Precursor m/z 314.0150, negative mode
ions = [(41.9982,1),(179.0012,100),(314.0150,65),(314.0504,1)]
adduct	[M-H]-
formula	C15H10ClN3OS
groups	amide; benzene ring; aryl chloride
name	2-chloro-N-(3-phenyl-1,2,4-thiadiazol-5-yl)benzamide
smiles	O=C(Nc1nc(-c2ccccc2)ns1)c1ccccc1Cl
instrument	Orbitrap ID-X
collision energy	NCE 20/45/60 merged
